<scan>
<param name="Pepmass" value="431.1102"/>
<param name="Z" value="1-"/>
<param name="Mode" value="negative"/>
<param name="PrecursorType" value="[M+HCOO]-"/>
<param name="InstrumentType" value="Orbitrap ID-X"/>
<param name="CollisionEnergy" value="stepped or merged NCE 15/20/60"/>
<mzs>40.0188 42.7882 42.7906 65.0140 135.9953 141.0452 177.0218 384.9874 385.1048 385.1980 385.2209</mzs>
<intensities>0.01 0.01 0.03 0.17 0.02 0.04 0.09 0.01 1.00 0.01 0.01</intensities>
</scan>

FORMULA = C17H18ClF3N4O
SMILES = O=C(NCC1CCN(CC(F)(F)F)C1)c1cc(-c2ccccc2Cl)n[nH]1
